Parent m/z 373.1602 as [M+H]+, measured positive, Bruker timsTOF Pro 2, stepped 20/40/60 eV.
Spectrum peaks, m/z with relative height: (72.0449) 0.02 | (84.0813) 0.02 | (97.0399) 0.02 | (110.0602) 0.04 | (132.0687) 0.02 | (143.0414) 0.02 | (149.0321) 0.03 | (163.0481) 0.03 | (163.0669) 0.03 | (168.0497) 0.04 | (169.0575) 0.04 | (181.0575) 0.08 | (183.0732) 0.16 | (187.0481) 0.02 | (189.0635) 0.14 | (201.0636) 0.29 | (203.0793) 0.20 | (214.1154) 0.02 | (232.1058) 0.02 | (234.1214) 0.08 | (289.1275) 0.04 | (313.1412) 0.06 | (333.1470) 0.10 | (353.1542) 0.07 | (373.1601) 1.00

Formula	C15H19F3N6O2
Fragments	353.1542 C15H19F2N6O2+, 333.1470 C15H18FN6O2+, 234.1214 C10H15F3N3+, 203.0793 C9H10F3N2+, 201.0636 C9H8F3N2+, 189.0635 C8H8F3N2+, 183.0732 C9H9F2N2+, 181.0575 C9H7F2N2+
Smiles	Cc1nc(CNC(=O)N(C)CC2CCc3nc(C(F)(F)F)cn3C2)no1
